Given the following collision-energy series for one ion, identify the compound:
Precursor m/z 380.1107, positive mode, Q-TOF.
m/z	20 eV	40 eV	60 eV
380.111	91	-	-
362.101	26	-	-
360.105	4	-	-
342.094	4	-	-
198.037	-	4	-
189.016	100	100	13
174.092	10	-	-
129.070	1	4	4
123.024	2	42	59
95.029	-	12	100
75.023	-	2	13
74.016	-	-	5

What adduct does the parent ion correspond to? [M+H]+
Elemental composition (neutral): C19H16F3NO4
In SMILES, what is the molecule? O=C(O)C1CN(C(=O)c2ccccc2OC(F)(F)F)CC1c1ccccc1
